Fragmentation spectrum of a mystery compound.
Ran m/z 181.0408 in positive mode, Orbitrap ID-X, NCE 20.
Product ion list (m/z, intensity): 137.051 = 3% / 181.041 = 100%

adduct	[M+H]+
formula	C8H5FN2O2
smiles	O=C(O)c1cc2nc[nH]c2cc1F
